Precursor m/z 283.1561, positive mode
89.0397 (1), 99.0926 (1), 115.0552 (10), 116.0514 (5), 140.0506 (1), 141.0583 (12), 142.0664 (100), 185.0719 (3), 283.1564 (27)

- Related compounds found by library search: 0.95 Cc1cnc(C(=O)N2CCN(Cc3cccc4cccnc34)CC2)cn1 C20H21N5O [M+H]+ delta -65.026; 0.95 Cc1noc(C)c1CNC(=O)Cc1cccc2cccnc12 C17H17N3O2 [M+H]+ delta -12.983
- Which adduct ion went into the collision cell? [M+H]+
- Candidate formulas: C16H18N4O (+2.7 ppm), C14H23N2O2P (-3.2 ppm), C13H28ClO2P (-9.6 ppm); 19 CHNOPSFCl formulas within 10 ppm
- Neutral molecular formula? C16H18N4O
- Molecular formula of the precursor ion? C16H19N4O+
- Which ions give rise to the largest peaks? 142.0664 C10H8N+, 141.0583 C10H7N+
- Give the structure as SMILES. CCCCc1nnc(NCc2cccc3cccnc23)o1
- Which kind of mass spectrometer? Bruker timsTOF Pro 2
- Collision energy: stepped 20/40/60 eV
- CCS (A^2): 168.2
